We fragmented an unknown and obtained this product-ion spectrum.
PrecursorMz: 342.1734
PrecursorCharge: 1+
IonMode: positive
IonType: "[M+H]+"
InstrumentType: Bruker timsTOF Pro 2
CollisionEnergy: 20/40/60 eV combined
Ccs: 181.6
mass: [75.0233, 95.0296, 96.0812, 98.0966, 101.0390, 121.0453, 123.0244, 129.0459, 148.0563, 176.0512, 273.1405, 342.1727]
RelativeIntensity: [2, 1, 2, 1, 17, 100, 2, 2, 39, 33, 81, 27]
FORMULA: C18H20FN5O
SMILES: Fc1cccc(-c2nc(CN3CCCCC3Cn3cncn3)co2)c1
